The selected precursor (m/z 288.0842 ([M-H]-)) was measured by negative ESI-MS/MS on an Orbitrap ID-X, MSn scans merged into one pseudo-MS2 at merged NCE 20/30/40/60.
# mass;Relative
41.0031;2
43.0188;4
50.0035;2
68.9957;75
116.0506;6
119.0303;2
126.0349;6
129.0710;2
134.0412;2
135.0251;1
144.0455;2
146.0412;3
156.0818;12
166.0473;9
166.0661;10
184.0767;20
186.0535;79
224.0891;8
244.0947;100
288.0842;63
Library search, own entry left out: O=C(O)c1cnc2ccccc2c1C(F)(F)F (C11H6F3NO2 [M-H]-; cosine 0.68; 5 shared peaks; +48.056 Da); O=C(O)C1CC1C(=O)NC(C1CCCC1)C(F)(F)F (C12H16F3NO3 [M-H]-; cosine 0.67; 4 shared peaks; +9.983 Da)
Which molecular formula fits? C13H14F3NO3
Identify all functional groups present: carboxylic acid, tertiary amine, benzene ring, morpholine, trifluoromethyl
Predicted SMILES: c1(C(F)(F)F)cc(C(=O)O)ccc1CN1CCOCC1
